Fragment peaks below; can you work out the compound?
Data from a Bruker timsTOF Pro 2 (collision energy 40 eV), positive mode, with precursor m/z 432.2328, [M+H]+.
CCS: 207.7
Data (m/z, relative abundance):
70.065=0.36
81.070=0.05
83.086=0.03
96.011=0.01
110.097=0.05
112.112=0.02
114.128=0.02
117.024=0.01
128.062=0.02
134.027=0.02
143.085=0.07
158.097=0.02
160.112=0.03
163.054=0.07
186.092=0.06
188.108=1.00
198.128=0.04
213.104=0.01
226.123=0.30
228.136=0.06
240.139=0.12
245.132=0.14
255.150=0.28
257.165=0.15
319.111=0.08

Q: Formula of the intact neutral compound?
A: C23H33N3O3S
Q: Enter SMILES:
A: c1(C(C)C)oc(C2CCCN2S(=O)(=O)N(C)C2CCCCC2)nc1-c1ccccc1
